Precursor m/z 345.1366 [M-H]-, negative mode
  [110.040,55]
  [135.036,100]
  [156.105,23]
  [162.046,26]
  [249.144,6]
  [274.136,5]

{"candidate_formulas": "C10H27N4O5PS (-0.3 ppm), C17H19FN4O3 (-0.7 ppm), C12H28ClN2O5P (+4.2 ppm), C17H22N4O2S (-7.1 ppm); 71 CHNOPSFCl formulas within 10 ppm", "formula": "C17H19FN4O3", "fragments": "162.046 C8H5FN3-, 156.105 C8H14NO2-", "name": "3-{1-[2-(4-fluorophenyl)-2H-1,2,3-triazole-4-carbonyl]piperidin-2-yl}propanoic acid", "smiles": "O=C(O)CCC1CCCCN1C(=O)c1cnn(-c2ccc(F)cc2)n1", "instrument": "Bruker timsTOF Pro 2", "collision_energy": "40 eV", "ccs": "190.2"}
